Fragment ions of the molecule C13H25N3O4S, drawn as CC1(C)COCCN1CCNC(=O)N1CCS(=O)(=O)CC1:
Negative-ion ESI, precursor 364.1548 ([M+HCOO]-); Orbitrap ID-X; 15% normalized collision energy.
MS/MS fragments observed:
Strong: 44.9979 318.1494
Medium: 134.0280 364.1549
